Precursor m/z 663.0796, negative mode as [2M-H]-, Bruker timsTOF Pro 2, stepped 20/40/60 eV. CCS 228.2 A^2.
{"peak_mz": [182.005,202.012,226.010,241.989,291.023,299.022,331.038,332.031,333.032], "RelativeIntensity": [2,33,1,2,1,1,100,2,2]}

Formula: C13H11F3N2O3S
